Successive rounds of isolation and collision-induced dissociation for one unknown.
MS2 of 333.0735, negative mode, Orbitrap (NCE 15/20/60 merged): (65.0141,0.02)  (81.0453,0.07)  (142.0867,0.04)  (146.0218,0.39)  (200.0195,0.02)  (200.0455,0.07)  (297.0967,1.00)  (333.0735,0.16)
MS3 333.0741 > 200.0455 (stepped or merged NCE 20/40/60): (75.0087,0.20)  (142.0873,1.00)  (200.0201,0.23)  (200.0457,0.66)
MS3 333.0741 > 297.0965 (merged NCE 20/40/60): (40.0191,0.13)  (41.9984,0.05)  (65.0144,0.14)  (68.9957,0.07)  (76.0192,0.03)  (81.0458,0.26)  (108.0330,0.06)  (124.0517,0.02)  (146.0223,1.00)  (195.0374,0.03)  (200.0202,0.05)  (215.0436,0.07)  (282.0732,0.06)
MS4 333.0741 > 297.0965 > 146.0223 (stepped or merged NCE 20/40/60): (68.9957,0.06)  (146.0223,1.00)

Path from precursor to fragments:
C13H13ClF3N4O- -(ClH)-> C13H12F3N4O- -(C7H9N3O)-> C6H3F3N-
1. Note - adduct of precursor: [M+Cl]-
2. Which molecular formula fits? C13H13F3N4O
3. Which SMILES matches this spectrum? Cc1cc(C(=O)NC(C)c2ccc(C(F)(F)F)nc2)n[nH]1
